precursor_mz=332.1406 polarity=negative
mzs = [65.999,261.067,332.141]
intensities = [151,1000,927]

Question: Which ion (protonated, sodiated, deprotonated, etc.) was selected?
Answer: [M-H]-
Question: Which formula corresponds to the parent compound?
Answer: C20H19N3O2
Question: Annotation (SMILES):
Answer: O=C(Cc1nc2ccc(-c3ccccc3)cc2c(=O)[nH]1)N1CCCC1
Question: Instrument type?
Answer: Bruker timsTOF Pro 2
Question: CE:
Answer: stepped 20/40/60 eV
Question: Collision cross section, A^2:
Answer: 188.3
